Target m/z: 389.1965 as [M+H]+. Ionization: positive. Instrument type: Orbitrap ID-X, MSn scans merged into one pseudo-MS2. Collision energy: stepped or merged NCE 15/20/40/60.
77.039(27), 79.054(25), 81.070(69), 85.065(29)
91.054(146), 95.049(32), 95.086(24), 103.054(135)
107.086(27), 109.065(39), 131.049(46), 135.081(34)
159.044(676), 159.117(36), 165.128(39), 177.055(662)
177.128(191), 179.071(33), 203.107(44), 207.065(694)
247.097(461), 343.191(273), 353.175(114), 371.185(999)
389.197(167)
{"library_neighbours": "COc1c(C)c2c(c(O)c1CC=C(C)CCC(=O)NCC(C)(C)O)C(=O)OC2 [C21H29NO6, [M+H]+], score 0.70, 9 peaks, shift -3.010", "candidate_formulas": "C13H30FN4O6P (+1.3 ppm), C15H25F5N4O2 (-1.4 ppm), C22H28O6 (+1.6 ppm), C19H33Cl2F3 (-4.9 ppm); 46 CHNOPSFCl formulas within 5 ppm", "formula": "C22H28O6", "name": "Mycophenolic acid IV", "smiles": "COc1c(C)c2c(c(O)c1CC=C(C)CCC=C(C)CCC(=O)O)C(=O)OC2"}
